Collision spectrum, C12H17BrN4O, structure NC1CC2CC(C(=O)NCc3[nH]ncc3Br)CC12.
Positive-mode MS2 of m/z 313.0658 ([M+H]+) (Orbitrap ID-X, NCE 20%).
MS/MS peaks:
175.982 100
296.040 59
138.091 28
93.070 25
121.065 18
158.955 14
313.066 13
201.961 7
